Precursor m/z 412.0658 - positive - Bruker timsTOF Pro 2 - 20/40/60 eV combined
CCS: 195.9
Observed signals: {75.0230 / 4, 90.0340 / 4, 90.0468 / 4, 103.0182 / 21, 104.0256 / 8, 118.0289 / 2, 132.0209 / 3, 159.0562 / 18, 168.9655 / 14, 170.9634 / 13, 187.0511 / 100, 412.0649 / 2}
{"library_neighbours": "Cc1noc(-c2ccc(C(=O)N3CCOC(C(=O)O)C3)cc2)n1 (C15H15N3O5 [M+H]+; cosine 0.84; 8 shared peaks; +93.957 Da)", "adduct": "[M+H]+", "formula": "C20H18BrN3O2", "precursor_ion": "C20H19BrN3O2+", "smiles": "Cc1noc(-c2ccc(C(=O)N(Cc3cccc(Br)c3)C3CC3)cc2)n1"}
